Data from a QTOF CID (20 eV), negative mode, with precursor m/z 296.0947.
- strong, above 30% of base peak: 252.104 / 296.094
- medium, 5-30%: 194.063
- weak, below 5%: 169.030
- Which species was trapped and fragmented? [M-H]-
- What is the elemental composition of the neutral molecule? C14H16FNO5
- Which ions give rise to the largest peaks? 252.104 C13H15FNO3-; 194.063 C10H9FNO2-
- Any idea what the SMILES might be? COc1cc(C(=O)N2CCOCC2CC(=O)O)ccc1F
